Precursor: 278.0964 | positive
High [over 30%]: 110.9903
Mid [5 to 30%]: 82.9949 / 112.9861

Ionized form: [M+H]+. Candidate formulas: C11H9F2N7 (+1.3 ppm), C10H16FN3O3S (-1.9 ppm), C13H15N3O2S (+2.3 ppm), C9H15N3O7 (-6.8 ppm), C15H16ClNO2 (+7.8 ppm); 31 CHNOPSFCl formulas within 10 ppm. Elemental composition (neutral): C13H15N3O2S. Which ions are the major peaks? 110.9903 C5H3OS+; 82.9949 C4H3S+. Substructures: amide, pyrrolidine, thiophene. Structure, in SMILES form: CCc1nc(C2CCCN2C(=O)c2ccsc2)no1. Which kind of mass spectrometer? Bruker timsTOF Pro 2. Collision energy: 40 eV. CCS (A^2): 159.2.
